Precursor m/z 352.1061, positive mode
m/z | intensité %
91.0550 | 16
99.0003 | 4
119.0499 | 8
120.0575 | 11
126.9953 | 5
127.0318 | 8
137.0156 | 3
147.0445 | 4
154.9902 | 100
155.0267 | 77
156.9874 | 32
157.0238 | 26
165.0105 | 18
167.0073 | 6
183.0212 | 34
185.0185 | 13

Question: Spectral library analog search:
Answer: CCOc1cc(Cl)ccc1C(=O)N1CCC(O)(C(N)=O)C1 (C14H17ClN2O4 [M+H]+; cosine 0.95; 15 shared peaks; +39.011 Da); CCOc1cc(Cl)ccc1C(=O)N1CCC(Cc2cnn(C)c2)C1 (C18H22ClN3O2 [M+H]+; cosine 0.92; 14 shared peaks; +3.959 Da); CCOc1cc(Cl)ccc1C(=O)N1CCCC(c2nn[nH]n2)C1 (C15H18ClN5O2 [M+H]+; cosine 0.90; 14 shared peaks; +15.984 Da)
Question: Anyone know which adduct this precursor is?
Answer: [M+H]+
Question: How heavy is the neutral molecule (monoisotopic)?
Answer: 351.0986
Question: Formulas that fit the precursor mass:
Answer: C16H18ClN3O4 (+0.7 ppm), C17H13N5O4 (+5.9 ppm), C12H14ClN9O2 (+8.3 ppm); 95 CHNOPSFCl formulas within 10 ppm
Question: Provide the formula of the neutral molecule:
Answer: C16H18ClN3O4
Question: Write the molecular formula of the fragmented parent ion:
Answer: C16H19ClN3O4+
Question: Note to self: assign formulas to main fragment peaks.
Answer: 183.0212 C9H8ClO2+, 165.0105 C9H6ClO+, 155.0267 C8H8ClO+, 154.9902 C7H4ClO2+, 91.0550 C7H7+
Question: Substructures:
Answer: amide, alcohol, benzene ring, pyrrolidine, aryl chloride
Question: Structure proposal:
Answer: CCOc1cc(Cl)ccc1C(=O)N1CC(O)CC1c1nc(C)no1
Question: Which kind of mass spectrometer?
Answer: Bruker timsTOF Pro 2
Question: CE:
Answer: 40 eV
Question: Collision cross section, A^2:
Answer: 180.2
